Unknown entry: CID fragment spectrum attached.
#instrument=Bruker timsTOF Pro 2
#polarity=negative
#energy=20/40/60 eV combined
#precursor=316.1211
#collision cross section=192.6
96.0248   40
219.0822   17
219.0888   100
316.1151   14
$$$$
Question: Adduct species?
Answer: [M-H]-
Question: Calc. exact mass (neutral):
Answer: 317.1288
Question: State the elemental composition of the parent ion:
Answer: C15H15FN5O2-
Question: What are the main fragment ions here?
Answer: 219.0888 C10H11N4O2-, 96.0248 C5H3FN-
Question: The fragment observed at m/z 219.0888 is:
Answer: C10H11N4O2-
Question: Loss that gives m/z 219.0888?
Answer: C5H4FN
Question: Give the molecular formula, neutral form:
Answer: C15H16FN5O2
Question: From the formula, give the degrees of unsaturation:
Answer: 10
Question: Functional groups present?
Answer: amide; pyridine; pyrimidine; aryl fluoride
Question: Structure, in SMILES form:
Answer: O1CCC(NC(=O)c2ccncc2F)C(Nc2ccncn2)C1
Question: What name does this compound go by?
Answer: 3-fluoro-N-[(3S,4S)-3-[(pyrimidin-4-yl)amino]oxan-4-yl]pyridine-4-carboxamide
